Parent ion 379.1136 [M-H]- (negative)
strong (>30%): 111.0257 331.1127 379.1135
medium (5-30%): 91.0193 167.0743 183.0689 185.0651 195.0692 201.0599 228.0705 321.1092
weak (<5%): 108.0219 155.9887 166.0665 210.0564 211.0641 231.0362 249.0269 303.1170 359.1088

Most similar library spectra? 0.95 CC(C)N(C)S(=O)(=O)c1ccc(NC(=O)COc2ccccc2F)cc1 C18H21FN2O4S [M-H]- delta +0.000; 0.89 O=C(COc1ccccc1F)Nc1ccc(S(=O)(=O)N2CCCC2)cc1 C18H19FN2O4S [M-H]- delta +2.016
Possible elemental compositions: C16H15F3N6O2 (0.0 ppm), C18H21FN2O4S (+0.7 ppm), C10H25FN4O6S2 (+2.4 ppm), C23H18F2O3 (-4.0 ppm), C15H20ClF3N4O2 (-4.8 ppm); 142 CHNOPSFCl formulas within 10 ppm
Best-fit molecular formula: C18H21FN2O4S
Which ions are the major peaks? 359.1088 C18H19N2O4S-; 331.1127 C17H19N2O3S-; 321.1092 C16H18FN2O2S-; 111.0257 C6H4FO-; 91.0193 C6H3O-
Output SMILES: c1ccc(F)c(OCC(=O)Nc2ccc(S(=O)(=O)N(CC)CC)cc2)c1
Which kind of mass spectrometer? Bruker timsTOF Pro 2
Which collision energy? stepped 20/40/60 eV
CCS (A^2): 194.1
